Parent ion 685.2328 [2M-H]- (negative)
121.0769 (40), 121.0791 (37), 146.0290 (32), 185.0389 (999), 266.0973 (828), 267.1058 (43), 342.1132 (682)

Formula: C14H21N3O5S
Smiles: c1cc(S(=O)(=O)N2CCCC2(COC)C(=O)O)cnc1N(C)C
Instrument: Bruker timsTOF Pro 2
Collision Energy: 40 eV
Ccs: 242.7
